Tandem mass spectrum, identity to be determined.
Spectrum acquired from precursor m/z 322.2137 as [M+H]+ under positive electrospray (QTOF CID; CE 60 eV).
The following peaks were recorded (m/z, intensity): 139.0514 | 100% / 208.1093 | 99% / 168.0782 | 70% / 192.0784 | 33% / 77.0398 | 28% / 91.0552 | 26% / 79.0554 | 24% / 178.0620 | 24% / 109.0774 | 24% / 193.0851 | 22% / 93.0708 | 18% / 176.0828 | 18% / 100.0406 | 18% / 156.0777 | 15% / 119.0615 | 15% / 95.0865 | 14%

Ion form [M+H]+; neutral M computed as 322.2137 - 1.0073 = 321.2064.
Formula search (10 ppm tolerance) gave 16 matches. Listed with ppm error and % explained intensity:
C15H32NO4P -1.5 ppm, 47%
C10H27N9OS +1.5 ppm, 59%
C17H27N3O3 +3.7 ppm, 100%
C12H28ClN7O +6.3 ppm, 65%
Result: C17H27N3O3 explains the most MS/MS signal at +3.7 ppm, RDBE 6.
Annotated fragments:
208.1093 C10H14N3O2+, loss of C7H14O
192.0784 C9H10N3O2+, loss of C8H18O
168.0782 C7H10N3O2+, loss of C10H18O
139.0514 C6H7N2O2+, loss of C11H21NO
91.0552 C7H7+, loss of C10H21N3O3
79.0554 C6H7+, loss of C11H21N3O3
77.0398 C6H5+, loss of C11H23N3O3
Substructure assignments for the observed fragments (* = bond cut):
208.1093 *C1CCCN1c1nc(OC)cc(OC)n1
168.0782 *CN(*)c1nc(OC)cc(OC)n1
139.0514 *c1nc(OC)cc(OC)n1
Compound: CC1CCC(O)C(C2CCCN2c2nc(OC)cc(OC)n2)C1; Formula: C17H27N3O3
